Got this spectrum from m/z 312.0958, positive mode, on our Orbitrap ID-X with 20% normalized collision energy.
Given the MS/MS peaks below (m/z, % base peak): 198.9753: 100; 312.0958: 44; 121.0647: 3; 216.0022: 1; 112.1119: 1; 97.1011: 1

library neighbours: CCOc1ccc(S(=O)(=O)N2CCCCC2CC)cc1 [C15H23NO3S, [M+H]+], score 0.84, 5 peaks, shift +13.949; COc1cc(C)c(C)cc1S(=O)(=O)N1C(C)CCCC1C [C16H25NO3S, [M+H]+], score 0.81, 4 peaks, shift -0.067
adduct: [M+H]+
formula: C15H22BrNO
smiles: COc1ccc(Br)cc1CNC1CCCCC1C
name: N-(5-bromo-2-methoxybenzyl)-2-methylcyclohexanamine
